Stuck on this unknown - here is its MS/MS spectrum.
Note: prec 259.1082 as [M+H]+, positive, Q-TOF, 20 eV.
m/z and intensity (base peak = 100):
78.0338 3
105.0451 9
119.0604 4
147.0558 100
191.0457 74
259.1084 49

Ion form [M+H]+; neutral M computed as 259.1082 - 1.0073 = 258.1009.
Accurate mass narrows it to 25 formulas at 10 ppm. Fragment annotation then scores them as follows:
C7H14N8OS -0.8 ppm, 100%
C14H14N2O3 +1.9 ppm, 100%
C8H15N6O2P +5.9 ppm, 100%
Parsimony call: C14H14N2O3 (+1.9 ppm, RDBE 9) beats C7H14N8OS, which covers the fragments equally but needs more heteroatom kinds.
Going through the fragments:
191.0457 C9H7N2O3+, loss of C5H8
147.0558 C8H7N2O+, loss of C6H8O2
119.0604 C7H7N2+, loss of C7H8O3
Candidate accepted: O=C(OCC1CCC1)c1cnc2ccccn2c1=O, C14H14N2O3.
